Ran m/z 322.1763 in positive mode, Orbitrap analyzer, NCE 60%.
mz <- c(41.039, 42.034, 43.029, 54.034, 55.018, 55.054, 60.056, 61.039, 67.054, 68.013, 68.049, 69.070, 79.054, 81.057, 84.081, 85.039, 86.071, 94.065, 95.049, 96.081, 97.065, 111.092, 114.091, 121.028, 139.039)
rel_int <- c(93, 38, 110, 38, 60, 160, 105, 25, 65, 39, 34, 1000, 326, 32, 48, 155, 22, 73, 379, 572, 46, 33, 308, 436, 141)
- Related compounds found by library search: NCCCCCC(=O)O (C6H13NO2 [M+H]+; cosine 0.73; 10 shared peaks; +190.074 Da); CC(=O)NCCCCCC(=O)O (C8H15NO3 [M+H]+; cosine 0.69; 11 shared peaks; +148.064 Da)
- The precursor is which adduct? [M+H]+
- Which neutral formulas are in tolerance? C16H23N3O4 (+0.5 ppm), C16H29ClFNS (-0.9 ppm), C9H20F5N7 (-3.1 ppm), C10H24N7O3P (+3.7 ppm), C19H22F3N (-4.4 ppm); 13 CHNOPSFCl formulas within 5 ppm
- Best-fit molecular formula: C16H23N3O4
- What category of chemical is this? Benzenoids > Benzene and substituted derivatives > Benzoic acids and derivatives
- Can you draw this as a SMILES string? CCOC(=O)c1ccc(OC(=O)CCCCCN=C(N)N)cc1
- Compound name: gabexate
